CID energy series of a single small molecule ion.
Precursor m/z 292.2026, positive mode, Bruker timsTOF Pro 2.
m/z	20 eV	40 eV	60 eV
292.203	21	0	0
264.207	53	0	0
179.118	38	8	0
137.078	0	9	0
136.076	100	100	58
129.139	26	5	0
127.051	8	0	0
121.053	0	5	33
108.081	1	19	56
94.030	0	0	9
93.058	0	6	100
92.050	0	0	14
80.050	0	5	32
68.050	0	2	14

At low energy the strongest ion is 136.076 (C8H10NO+), but at high energy 93.058 (C6H7N+) outgrows it.
What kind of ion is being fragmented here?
[M+H]+
Which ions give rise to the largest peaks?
264.207 C15H26N3O+, 179.118 C10H15N2O+, 136.076 C8H10NO+, 129.139 C7H17N2+, 121.053 C7H7NO+, 108.081 C7H10N+, 93.058 C6H7N+, 92.050 C6H6N+
What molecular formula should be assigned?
C16H25N3O2
Structural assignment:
CC(C)CC1C(=O)NCCN1C(=O)c1cc[nH]c1C(C)C
